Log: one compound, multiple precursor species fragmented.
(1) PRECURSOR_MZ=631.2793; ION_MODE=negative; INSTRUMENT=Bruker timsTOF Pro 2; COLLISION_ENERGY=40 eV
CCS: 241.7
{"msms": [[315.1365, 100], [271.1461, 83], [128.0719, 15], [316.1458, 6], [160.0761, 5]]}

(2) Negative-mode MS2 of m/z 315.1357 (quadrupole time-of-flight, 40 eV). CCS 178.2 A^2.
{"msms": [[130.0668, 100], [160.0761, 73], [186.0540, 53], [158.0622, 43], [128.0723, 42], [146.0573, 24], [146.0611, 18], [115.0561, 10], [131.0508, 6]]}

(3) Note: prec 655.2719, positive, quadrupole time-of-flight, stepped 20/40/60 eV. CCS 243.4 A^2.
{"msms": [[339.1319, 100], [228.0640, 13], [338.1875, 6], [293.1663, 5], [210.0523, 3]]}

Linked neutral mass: 316.1433 from 631.2793 as [2M-H]-; 316.1430 from 315.1357 as [M-H]-; 316.1413 from 655.2719 as [2M+Na]+
Anyone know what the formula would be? C17H20N2O4
Main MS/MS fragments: from the [2M+Na]+ precursor, 339.1319 C17H20N2NaO4+, 228.0640 C11H11NNaO3+
Structure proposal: O=C(O)CC1CCCN1C(=O)CN1C(=O)CCc2ccccc21
